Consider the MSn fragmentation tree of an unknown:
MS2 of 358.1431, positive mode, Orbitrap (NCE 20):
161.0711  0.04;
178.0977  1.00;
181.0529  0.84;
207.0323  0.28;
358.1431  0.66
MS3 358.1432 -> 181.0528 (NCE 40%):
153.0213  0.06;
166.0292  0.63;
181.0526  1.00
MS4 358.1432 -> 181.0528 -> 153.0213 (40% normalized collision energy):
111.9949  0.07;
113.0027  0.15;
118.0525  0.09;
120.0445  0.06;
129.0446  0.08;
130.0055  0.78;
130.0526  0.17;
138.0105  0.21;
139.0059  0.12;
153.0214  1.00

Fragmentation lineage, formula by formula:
C18H21ClN5O+ -(C9H11N3O)-> C9H10ClN2+ -(C2H4)-> C7H6ClN2+
Adduct: [M+H]+
Formula: C18H20ClN5O
Smiles: CCc1nc2ccc(Cl)cn2c1C(=O)N1CCCC(c2ccn[nH]2)C1
